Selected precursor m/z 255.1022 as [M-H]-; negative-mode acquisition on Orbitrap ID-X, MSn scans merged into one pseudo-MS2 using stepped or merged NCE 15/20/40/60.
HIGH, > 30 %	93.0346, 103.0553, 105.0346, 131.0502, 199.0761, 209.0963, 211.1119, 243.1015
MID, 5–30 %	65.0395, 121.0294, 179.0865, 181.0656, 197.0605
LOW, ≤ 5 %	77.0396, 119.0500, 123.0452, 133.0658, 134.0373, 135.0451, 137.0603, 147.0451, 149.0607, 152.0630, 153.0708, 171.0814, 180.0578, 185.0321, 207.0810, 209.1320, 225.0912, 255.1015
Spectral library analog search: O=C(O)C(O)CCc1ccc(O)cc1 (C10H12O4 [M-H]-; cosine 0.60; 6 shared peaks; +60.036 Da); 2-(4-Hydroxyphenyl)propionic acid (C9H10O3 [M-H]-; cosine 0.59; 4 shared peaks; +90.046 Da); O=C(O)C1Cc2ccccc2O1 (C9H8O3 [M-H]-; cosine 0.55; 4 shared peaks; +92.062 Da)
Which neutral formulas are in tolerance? C16H16O3 (-1.8 ppm), C9H16N6OS (-4.5 ppm), C9H22ClN2O2P (-4.9 ppm); 12 CHNOPSFCl formulas within 5 ppm
What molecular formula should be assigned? C16H16O3
Please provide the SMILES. C(O)(c1ccccc1)c1cccc(C(C)C(=O)O)c1
